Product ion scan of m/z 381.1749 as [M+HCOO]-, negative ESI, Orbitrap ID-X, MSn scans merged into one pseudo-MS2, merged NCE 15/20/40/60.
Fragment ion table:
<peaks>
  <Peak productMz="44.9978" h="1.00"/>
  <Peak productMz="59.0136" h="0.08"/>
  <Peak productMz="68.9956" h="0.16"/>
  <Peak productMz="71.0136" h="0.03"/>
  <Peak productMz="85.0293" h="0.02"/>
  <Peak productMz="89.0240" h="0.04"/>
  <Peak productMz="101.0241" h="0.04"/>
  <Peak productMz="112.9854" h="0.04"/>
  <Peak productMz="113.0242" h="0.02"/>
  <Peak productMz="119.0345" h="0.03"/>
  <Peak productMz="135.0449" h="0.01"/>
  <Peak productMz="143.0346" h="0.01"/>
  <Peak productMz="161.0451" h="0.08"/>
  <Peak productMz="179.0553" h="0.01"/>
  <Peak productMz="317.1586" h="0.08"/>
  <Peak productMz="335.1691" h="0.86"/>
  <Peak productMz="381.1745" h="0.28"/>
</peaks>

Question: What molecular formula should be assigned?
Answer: C15H28O8
Question: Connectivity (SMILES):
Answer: C=CC(CO)C(CCO)CCOC1OC(CO)C(O)C(O)C1O
